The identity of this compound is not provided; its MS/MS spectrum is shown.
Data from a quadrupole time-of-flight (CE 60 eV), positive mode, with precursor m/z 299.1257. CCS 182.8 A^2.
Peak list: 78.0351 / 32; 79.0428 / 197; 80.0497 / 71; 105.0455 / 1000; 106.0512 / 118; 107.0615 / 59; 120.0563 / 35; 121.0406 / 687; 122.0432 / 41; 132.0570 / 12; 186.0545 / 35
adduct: [M+H]+
formula: C14H14N6O2
smiles: CC1(Cn2cc(-c3nc(-c4ccncc4)no3)nn2)COC1
